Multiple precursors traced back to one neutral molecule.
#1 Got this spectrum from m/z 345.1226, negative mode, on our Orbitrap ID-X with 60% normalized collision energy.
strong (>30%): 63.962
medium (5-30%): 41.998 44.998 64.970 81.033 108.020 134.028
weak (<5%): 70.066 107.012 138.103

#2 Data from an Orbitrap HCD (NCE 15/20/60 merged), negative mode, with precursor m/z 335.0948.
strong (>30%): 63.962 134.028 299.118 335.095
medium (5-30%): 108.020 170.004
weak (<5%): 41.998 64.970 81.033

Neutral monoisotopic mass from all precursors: 300.1244 from 345.1226 as [M+HCOO]-, 300.1254 from 335.0948 as [M+Cl]-.
Formula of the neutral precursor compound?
C12H20N4O3S
Product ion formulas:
from the [M+HCOO]- precursor, 134.028 C4H8NO2S-, 108.020 C4H2N3O-, 81.033 C3H3N3-, 64.970 HO2S-, 63.962 O2S-
Elucidated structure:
CC(C)(C)n1cc(NC(=O)N2CCS(=O)(=O)CC2)cn1
